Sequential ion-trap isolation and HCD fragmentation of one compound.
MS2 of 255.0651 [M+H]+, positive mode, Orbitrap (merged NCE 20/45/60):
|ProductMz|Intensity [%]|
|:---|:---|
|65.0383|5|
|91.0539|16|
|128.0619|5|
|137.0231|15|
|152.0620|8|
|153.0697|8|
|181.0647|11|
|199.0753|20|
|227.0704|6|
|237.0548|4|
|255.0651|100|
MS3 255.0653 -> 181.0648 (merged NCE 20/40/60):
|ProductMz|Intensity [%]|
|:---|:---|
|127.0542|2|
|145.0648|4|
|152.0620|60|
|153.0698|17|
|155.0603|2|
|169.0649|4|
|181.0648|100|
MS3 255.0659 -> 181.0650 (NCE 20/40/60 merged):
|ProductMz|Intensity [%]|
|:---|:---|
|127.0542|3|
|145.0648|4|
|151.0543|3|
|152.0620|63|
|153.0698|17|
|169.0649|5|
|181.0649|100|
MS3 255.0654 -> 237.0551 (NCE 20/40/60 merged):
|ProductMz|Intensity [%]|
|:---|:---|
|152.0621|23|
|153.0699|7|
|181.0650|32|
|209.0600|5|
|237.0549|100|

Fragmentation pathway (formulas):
C15H11O4+ -(H2O)-> C15H9O3+
- Neutral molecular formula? C15H10O4
- Classify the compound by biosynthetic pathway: Shikimates and Phenylpropanoids > Isoflavonoids > Isoflavones
- Assigned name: daidzein
- Structural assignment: c1(O)ccc(-c2coc3cc(O)ccc3c2=O)cc1
